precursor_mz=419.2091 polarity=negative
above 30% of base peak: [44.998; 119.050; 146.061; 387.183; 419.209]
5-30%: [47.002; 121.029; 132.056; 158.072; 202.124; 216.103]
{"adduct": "[M-H]-", "candidate_formulas": "C17H33F4N2O3P (-0.3 ppm), C24H28N4O3 (+0.6 ppm), C18H35F3O5S (+1.5 ppm), C21H35ClF2N2S (-3.3 ppm), C19H28F4N4O2 (+3.7 ppm); 54 CHNOPSFCl formulas within 5 ppm", "formula": "C24H28N4O3", "fragments": "387.183 C23H23N4O2-, 216.103 C13H14NO2-, 202.124 C13H16NO-, 158.072 C9H8N3-, 146.061 C9H8NO-, 132.056 C7H6N3-, 119.050 C8H7O-", "groups": "amide, methoxy, benzene ring, piperidine, imidazole", "smiles": "COCCn1c(NC(=O)C2(C)CCCN(C(=O)c3ccccc3)C2)nc2ccccc21", "instrument": "Orbitrap ID-X, MSn scans merged into one pseudo-MS2", "collision_energy": "merged NCE 20/40/45/60"}
